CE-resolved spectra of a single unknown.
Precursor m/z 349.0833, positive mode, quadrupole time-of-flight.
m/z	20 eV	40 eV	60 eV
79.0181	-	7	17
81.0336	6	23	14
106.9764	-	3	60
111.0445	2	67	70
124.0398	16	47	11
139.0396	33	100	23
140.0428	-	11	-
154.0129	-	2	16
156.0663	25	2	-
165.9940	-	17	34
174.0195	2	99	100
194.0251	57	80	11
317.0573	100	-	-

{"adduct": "[M+H]+", "fragments": "317.0573 C13H12F3N2O2S+; 156.0663 C7H10NO3+; 139.0396 C7H7O3+; 124.0398 C6H6NO2+; 111.0445 C6H7O2+; 81.0336 C5H5O+; 79.0181 C5H3O+", "formula": "C14H15F3N2O3S", "smiles": "CCC(NC(=O)c1ccc(COC)o1)c1nc(C(F)(F)F)cs1", "name": "5-(methoxymethyl)-N-{1-[4-(trifluoromethyl)-1,3-thiazol-2-yl]propyl}furan-2-carboxamide"}
